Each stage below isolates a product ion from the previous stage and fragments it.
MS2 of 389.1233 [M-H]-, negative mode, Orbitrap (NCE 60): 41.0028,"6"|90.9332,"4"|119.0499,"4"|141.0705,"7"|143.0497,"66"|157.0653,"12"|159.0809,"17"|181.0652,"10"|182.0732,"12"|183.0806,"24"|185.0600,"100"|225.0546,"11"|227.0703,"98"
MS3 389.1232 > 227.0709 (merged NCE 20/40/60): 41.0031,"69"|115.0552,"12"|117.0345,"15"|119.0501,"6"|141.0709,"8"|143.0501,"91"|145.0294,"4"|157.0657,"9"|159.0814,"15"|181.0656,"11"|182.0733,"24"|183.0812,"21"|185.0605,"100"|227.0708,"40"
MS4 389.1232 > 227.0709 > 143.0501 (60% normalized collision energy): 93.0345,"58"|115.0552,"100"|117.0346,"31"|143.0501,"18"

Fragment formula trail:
C20H21O8- -(C6H10O5)-> C14H11O3- -(C4H4O2)-> C10H7O-
Based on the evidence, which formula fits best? C20H22O8. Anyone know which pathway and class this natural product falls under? Shikimates and Phenylpropanoids / Stilbenoids. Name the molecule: Resveratrol 3-Glucoside. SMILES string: OCC1OC(Oc2cc(O)cc(C=Cc3ccc(O)cc3)c2)C(O)C(O)C1O.
